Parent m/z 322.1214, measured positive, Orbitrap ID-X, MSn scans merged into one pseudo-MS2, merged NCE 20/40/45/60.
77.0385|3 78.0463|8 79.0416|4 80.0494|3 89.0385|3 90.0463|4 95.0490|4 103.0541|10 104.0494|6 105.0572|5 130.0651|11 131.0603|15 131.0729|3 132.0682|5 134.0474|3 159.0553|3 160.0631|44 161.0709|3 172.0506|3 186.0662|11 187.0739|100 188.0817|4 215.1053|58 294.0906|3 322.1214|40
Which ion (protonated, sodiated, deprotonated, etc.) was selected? [M+H]+
Best-fit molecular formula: C15H19N3O3S
Key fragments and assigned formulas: 215.1053 C12H13N3O+, 187.0739 C10H9N3O+, 186.0662 C10H8N3O+
Putative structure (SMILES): CCCS(=O)(=O)Nc1cccc(-c2ccc(OCC)nn2)c1
